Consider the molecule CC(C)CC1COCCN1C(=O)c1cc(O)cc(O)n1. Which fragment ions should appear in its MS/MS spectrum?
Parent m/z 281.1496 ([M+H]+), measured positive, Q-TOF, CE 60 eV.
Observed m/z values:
peak_mz <- c(110.024, 137.036, 119.025, 68.998, 92.014, 68.014)
rel <- c(100, 49, 31, 18, 18, 8)
label <- c("C5H4NO2+", "C6H5N2O2+", "C6H3N2O+", "C3HO2+", "C5H2NO+", "C3H2NO+")
